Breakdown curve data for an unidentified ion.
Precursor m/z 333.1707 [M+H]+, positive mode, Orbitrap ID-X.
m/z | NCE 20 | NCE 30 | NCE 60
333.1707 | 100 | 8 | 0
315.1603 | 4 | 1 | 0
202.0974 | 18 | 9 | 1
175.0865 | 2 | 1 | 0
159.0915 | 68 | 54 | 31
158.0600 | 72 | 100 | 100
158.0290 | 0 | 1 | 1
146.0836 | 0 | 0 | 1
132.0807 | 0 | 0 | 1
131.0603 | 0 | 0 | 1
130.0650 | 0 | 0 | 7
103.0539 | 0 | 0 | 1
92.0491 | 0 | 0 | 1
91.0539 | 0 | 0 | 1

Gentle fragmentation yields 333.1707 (C20H21N4O+) as the main ion, while stronger fragmentation makes 158.0600 (C10H8NO+) the main ion.
{"formula": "C20H20N4O", "smiles": "Cn1c(CCNC(=O)c2cn(C)c3ccccc23)nc2ccccc21"}
